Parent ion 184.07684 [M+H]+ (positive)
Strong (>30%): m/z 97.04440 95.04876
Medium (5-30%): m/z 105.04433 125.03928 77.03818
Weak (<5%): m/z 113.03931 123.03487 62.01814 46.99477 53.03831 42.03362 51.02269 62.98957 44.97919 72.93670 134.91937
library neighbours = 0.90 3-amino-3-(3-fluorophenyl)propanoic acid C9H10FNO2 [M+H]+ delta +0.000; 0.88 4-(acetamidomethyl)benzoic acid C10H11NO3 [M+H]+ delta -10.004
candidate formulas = C9H10FNO2 (0.0 ppm), C4H11ClFN5 (+4.7 ppm)
formula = C9H10FNO2
fragments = 125.03928 C7H6FO+; 97.04440 C6H6F+; 77.03818 C6H5+
smiles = CNC(C(=O)O)c1ccc(F)cc1
instrument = Orbitrap ID-X
collision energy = 60% (normalized)
